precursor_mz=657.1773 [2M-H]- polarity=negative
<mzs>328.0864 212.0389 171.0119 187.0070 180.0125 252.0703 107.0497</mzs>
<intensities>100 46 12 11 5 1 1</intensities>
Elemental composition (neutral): C14H19NO6S
Unsaturation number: 6
Q: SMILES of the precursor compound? COc1ccccc1S(=O)(=O)N1CC(C)(C)OCC1C(=O)O
Which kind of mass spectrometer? Bruker timsTOF Pro 2
Which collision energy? stepped 20/40/60 eV
CCS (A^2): 234.4
